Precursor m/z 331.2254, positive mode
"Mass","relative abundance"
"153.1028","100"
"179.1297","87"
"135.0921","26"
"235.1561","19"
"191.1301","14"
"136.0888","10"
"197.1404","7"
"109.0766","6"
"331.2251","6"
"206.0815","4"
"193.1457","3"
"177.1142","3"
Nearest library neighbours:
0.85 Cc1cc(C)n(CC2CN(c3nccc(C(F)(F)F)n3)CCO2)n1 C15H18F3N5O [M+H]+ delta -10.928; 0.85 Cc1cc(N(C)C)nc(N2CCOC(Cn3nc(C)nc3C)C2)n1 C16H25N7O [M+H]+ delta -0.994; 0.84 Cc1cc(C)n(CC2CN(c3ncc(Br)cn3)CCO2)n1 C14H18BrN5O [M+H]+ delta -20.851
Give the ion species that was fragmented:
[M+H]+
Candidate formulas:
C16H31ClN4O (-1.6 ppm), C19H29F3O (+3.3 ppm), C17H26N6O (+4.0 ppm), C17H34N2S2 (+5.4 ppm), C16H30N2O5 (+8.0 ppm); 16 CHNOPSFCl formulas within 10 ppm
Deduce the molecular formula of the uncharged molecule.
C17H26N6O
Fragment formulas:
235.1561 C12H19N4O+; 197.1404 C9H17N4O+; 191.1301 C10H15N4+; 179.1297 C9H15N4+; 153.1028 C8H13N2O+; 136.0888 C7H10N3+; 135.0921 C8H11N2+; 109.0766 C6H9N2+
Annotation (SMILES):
Cc1cc(N(C)C)nc(N2CCOC(Cn3nc(C)cc3C)C2)n1
Instrument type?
Bruker timsTOF Pro 2
Which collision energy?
40 eV
Collision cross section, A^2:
176.9
